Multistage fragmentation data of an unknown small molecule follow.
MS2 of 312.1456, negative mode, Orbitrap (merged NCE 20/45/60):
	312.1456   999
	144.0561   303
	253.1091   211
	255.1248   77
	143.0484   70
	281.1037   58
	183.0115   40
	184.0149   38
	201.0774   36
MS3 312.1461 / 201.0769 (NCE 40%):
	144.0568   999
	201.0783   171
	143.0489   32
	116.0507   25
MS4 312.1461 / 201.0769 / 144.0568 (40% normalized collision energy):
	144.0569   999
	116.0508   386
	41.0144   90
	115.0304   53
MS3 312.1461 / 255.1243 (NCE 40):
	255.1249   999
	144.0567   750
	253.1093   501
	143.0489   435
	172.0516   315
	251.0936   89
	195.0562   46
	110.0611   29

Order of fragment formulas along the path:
C16H18N5O2-, minus C6H9NO gives C10H9N4O-, minus C2H3NO gives C8H6N3-
C16H18N5O2-, minus C2H3NO gives C14H15N4O-
Which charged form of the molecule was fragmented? [M-H]-
Which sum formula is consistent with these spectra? C16H19N5O2
Enter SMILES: CNC(=O)C1CCCCN1C(=O)c1cccc(-c2ncn[nH]2)c1
